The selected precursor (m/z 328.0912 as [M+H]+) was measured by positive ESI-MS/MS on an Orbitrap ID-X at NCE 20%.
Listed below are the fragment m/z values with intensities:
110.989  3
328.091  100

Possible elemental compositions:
C7H18ClF3N5O2P (+0.2 ppm), C17H14FN3OS (-0.7 ppm), C11H22ClN3O2S2 (-0.8 ppm), C19H15ClFNO (+4.0 ppm), C11H16ClF6NO (+4.5 ppm); 35 CHNOPSFCl formulas within 5 ppm
What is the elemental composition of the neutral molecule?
C17H14FN3OS
Suggested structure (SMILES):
c1cccc(-c2cn3c(n2)N(C(=O)c2ccsc2)CCC3)c1F
Which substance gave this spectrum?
2-(2-FLUOROPHENYL)-8-(THIOPHENE-3-CARBONYL)-5H,6H,7H,8H-IMIDAZO[1,2-A]PYRIMIDINE
